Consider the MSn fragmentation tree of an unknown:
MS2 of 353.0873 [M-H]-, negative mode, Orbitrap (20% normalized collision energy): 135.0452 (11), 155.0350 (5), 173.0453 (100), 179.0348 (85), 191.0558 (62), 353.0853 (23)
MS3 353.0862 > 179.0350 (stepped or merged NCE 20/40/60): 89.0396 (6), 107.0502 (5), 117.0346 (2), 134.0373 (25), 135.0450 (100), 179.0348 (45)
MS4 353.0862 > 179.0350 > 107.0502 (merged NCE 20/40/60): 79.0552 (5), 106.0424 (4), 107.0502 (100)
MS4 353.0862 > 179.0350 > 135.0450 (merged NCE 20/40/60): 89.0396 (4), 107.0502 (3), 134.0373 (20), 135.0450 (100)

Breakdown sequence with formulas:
C16H17O9- -(C7H10O5)-> C9H7O4- -(C2O3)-> C7H7O-
C16H17O9- -(C7H10O5)-> C9H7O4- -(CO2)-> C8H7O2-
Q: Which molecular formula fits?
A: C16H18O9
Q: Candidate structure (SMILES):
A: O=C(C=Cc1ccc(O)c(O)c1)OC1C(O)CC(O)(C(=O)O)CC1O
